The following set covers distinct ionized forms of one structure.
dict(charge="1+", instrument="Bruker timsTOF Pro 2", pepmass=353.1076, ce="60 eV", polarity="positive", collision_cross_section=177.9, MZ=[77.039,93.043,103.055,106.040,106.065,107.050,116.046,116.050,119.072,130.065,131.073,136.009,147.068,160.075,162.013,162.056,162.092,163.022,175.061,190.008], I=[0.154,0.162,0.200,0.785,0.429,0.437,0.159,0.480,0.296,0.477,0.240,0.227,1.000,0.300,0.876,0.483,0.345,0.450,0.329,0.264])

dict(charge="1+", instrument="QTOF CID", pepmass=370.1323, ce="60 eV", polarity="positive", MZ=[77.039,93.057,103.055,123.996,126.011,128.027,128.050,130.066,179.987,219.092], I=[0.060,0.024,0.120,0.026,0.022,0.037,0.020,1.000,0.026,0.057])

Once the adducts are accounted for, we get 352.1003 from 353.1076 as [M+H]+; 352.0985 from 370.1323 as [M+NH4]+.
Which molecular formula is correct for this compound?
C18H16N4O2S
Note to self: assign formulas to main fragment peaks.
from the [M+H]+ precursor, 162.056 C9H8NO2+, 162.013 C7H4N3S+, 130.065 C9H8N+, 116.050 C8H6N+, 107.050 C7H7O+
Name:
8-methoxy-1-[2-(pyrimidin-2-yl)-1,3-thiazole-5-carbonyl]-1,2,3,4-tetrahydroquinoline
Write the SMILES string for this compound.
COc1cccc2c1N(C(=O)c1cnc(-c3ncccn3)s1)CCC2
